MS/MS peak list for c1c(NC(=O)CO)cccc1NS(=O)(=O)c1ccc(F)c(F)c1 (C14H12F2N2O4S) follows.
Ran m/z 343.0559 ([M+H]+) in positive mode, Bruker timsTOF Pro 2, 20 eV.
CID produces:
high: 285.0510 [C12H11F2N2O2S+] / 343.0560 [C14H13F2N2O4S+]
mid: 108.0684 [C6H8N2+] / 147.0560 / 148.0629 [C8H8N2O+] / 166.0743 / 287.0483 [C14H11N2O3S+]
low: 107.0601 [C6H7N2+] / 165.0663 [C8H9N2O2+] / 325.0458 [C14H11F2N2O3S+]
